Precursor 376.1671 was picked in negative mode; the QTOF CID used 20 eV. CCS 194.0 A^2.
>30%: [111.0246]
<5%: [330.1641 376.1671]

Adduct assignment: [M+HCOO]-
Monoisotopic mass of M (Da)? 331.1696
PRECURSOR_FORMULA: C19H23FN3O4-
Note: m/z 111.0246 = C6H4FO-
Molecular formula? C18H22FN3O2
What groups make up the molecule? urea; benzene ring; pyridine; aryl fluoride
Predicted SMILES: CCC(NC(=O)NC(C)COc1ccccc1F)c1ccncc1
